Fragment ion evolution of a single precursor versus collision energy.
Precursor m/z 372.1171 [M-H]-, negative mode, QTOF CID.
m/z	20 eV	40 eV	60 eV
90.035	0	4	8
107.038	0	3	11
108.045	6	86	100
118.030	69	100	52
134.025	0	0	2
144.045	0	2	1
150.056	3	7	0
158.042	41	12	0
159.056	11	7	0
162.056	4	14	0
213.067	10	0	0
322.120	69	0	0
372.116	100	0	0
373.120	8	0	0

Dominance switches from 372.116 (C19H16F2N3O3-) to 108.045 (C6H6NO-) across the collision energy range.
- Main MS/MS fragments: 322.120 C18H16N3O3-, 162.056 C9H8NO2-, 159.056 C9H7N2O-, 158.042 C7H6F2NO-, 118.030 C7H4NO-, 108.045 C6H6NO-, 107.038 C6H5NO-
- Deduce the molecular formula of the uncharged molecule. C19H17F2N3O3
- Best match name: N-[2-(difluoromethoxy)phenyl]-4-(3-phenyl-1,2,4-oxadiazol-5-yl)butanamide
- Resolved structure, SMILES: c1cccc(OC(F)F)c1NC(=O)CCCc1nc(-c2ccccc2)no1
